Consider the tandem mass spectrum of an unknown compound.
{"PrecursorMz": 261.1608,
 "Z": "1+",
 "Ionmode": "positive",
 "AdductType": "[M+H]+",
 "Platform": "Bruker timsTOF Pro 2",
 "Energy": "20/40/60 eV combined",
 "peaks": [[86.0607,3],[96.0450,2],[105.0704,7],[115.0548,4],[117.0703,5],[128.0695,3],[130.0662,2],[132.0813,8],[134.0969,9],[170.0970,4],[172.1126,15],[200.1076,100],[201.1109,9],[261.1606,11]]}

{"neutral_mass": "260.1525", "formula": "C15H20N2O2", "rdbe": "7", "smiles": "O=C(CC1CNCCO1)N1CCc2ccccc2C1"}
